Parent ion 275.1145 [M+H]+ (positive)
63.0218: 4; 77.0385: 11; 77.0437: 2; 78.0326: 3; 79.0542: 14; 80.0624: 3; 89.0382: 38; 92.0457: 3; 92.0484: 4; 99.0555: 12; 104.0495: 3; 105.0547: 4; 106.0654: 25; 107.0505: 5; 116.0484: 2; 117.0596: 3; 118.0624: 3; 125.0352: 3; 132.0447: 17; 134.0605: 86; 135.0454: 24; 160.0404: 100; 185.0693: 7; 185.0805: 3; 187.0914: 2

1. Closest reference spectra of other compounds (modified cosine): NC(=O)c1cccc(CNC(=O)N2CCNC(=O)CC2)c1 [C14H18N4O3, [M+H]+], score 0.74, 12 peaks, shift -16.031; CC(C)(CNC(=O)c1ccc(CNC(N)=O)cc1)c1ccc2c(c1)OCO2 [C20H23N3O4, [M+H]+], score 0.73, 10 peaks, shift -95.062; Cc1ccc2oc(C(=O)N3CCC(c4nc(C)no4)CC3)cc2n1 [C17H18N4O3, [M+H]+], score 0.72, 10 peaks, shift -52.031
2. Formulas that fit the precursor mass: C7H20Cl2N6O (-1.2 ppm), C13H14N4O3 (+2.3 ppm), C10H18ClF3N2O (+4.6 ppm), C8H20FN2O5P (-7.9 ppm); 27 CHNOPSFCl formulas within 10 ppm
3. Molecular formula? C13H14N4O3
4. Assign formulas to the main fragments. 160.0404 C9H6NO2+; 134.0605 C8H8NO+; 89.0382 C7H5+
5. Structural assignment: Cc1cc(NC(=O)NCc2cccc(C(N)=O)c2)no1
6. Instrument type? Bruker timsTOF Pro 2
7. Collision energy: 40 eV
8. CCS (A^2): 156.5
